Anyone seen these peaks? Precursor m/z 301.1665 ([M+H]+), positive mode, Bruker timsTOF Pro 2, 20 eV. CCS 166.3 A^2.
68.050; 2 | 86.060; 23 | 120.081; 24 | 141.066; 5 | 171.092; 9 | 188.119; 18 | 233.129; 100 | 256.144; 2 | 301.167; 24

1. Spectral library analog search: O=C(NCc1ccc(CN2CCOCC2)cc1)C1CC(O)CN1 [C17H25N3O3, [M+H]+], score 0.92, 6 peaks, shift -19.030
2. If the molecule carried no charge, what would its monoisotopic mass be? 300.1586
3. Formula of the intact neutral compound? C16H20N4O2
4. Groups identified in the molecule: amide, alcohol, secondary amine, benzene ring, pyrrolidine, pyrazole
5. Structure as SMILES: O=C(NCc1ccc(Cn2cccn2)cc1)C1CC(O)CN1
